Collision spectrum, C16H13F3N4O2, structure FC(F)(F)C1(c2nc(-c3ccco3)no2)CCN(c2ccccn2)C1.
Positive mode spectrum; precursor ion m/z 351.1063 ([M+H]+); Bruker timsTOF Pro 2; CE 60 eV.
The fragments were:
<pre>
78.0347,100%
89.0205,74%
107.0609,78%
109.0266,69%
119.0608,29%
137.0215,48%
175.0673,53%
195.0740,31%
</pre>
Collision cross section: 172.7
